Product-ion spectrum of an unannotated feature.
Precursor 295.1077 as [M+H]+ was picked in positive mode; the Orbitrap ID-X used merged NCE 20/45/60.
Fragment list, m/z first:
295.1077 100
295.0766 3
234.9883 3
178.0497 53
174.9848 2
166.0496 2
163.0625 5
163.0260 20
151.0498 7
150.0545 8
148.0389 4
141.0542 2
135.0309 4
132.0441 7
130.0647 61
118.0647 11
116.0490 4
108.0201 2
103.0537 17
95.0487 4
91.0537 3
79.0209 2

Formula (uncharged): C17H14N2O3
Identify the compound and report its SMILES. COc1cc2c(cc1O)N=CC1Cc3ccccc3N1C2=O
